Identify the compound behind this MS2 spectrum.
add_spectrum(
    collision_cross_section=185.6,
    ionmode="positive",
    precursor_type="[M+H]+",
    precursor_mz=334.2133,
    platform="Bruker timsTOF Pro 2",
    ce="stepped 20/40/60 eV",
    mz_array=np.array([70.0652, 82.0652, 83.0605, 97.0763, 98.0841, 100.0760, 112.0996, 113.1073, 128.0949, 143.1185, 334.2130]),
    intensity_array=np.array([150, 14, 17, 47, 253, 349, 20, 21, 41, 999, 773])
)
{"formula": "C18H27N3O3", "rdbe": "7", "smiles": "C1Cc2cc(OC)ccc2N(C(=O)CN2CCN(CCO)CC2)C1"}
